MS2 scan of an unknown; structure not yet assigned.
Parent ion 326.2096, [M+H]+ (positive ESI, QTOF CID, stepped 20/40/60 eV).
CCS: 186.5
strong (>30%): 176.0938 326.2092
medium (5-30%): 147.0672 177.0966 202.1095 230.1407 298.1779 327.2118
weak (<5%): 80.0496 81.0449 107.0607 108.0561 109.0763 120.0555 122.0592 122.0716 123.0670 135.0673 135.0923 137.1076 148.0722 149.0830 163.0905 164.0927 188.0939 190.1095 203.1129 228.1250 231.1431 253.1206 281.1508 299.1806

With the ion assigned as [M+H]+, the free molecule has mass 326.2096 - 1.0073 = 325.2023.
With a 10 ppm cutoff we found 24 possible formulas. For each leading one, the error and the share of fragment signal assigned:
C14H24FN7O -1.0 ppm, 62%
C17H23N7 +2.6 ppm, 77%
C9H27N9O2S +4.6 ppm, 25%
C16H27N3O4 +6.7 ppm, 56%
C14H27N7S -7.8 ppm, 58%
Note: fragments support C17H23N7 best. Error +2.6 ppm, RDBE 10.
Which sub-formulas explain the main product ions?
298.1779 C15H20N7+, loss of ethylene (C2H4)
230.1407 C12H16N5+, loss of C5H8N2
202.1095 C10H12N5+, loss of C7H12N2
176.0938 C8H10N5+, loss of C9H14N2
149.0830 C7H9N4+, loss of C10H15N3
147.0672 C7H7N4+, loss of C10H17N3
135.0923 C8H11N2+, loss of C9H13N5
Final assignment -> 1-{1,6-dimethyl-1H-pyrazolo[3,4-d]pyrimidin-4-yl}-4-(1-ethyl-1H-pyrazol-4-yl)piperidine, C17H23N7, CCn1cc(C2CCN(c3nc(C)nc4c3cnn4C)CC2)cn1
